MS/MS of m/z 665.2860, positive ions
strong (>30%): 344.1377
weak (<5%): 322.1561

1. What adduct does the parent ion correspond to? [2M+Na]+
2. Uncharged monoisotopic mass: 321.1477
3. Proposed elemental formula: C19H19N3O2
4. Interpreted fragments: 344.1377 C19H19N3NaO2+
5. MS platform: Bruker timsTOF Pro 2
6. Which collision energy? 20 eV
7. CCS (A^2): 261.4
